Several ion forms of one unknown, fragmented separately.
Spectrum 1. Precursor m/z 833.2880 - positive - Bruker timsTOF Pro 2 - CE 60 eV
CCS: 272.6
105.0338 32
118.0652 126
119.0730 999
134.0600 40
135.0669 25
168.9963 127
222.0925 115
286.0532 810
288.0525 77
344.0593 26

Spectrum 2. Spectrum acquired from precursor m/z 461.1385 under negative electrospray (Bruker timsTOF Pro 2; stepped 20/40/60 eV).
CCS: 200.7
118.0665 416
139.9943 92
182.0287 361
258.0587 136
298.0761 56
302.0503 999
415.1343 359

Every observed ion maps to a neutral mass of 416.1404 from 833.2880 as [2M+H]+, 416.1403 from 461.1385 as [M+HCOO]-.
{"formula": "C21H24N2O5S", "fragments": "from the [M+HCOO]- precursor, 415.1343 C21H23N2O5S-; 302.0503 C15H12NO4S-; 258.0587 C14H12NO2S-; 182.0287 C8H8NO2S-; 118.0665 C8H8N-", "smiles": "O=C(OCC(=O)NC(C)(C)C)c1cccc(S(=O)(=O)N2CCc3ccccc32)c1"}
